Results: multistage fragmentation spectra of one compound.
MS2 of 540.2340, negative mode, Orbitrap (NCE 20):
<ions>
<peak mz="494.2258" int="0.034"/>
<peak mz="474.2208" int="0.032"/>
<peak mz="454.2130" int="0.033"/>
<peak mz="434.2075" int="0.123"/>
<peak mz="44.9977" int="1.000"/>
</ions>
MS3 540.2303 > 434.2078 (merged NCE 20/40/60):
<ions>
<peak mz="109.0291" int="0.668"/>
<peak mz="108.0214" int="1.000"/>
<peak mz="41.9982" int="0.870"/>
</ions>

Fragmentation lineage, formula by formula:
C26H33F3N3O6- -(CH5F3O2)-> C25H28N3O4-
Adduct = [M+HCOO]-
Formula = C25H32F3N3O4
Name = Silodosin
Smiles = CC(Cc1cc2c(c(C(N)=O)c1)N(CCCO)CC2)NCCOc1ccccc1OCC(F)(F)F
